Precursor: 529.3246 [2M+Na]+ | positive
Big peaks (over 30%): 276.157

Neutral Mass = 253.1678
Formula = C14H23NO3
Instrument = Bruker timsTOF Pro 2
Collision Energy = stepped 20/40/60 eV
Ccs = 235.6
